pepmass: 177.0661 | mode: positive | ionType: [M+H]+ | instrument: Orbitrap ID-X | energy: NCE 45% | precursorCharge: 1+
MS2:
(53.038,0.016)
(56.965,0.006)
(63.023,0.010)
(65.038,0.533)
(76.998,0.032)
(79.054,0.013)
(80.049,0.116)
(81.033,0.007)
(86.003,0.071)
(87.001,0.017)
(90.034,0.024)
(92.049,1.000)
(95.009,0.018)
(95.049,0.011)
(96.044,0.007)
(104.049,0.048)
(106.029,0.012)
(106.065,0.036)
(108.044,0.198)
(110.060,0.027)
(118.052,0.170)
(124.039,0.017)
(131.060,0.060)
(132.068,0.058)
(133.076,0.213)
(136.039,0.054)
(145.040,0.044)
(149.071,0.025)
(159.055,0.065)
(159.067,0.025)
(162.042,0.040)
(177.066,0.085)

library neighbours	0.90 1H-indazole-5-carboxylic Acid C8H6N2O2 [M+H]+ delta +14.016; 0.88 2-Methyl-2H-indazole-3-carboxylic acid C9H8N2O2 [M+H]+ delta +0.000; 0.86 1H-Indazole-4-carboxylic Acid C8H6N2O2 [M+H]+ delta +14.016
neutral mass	176.0586
formula	C9H8N2O2
groups	carboxylic acid; benzene ring; pyrazole
name	3-Methyl-1H-indazole-5-carboxylic acid
smiles	Cc1[nH]nc2ccc(C(=O)O)cc12
